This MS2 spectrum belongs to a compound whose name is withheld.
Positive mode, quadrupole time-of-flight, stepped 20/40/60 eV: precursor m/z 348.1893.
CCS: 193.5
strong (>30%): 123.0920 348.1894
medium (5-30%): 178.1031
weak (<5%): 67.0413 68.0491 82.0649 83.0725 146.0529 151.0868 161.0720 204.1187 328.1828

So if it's [M+H]+, the molecule itself is 348.1893 - 1.0073 = 347.1820 Da.
Accurate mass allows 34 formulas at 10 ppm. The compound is C19H23F2N3O (+3.2 ppm, 9 rings plus double bonds).
Fragment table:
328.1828 C19H23FN3O+, loss of hydrogen fluoride (FH)
204.1187 C13H15FN+, loss of C6H9FN2O
178.1031 C11H13FN+, loss of C8H11FN2O
123.0920 C7H11N2+, loss of C12H13F2NO
82.0649 C5H8N+, loss of C14H16F2N2O
Bond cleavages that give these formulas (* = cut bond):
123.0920 *C(C)c1c(C)n[nH]c1C
These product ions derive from Cc1cc(F)cc(C2(F)CCN(C(=O)C(C)c3c(C)n[nH]c3C)C2)c1, molecular formula C19H23F2N3O.
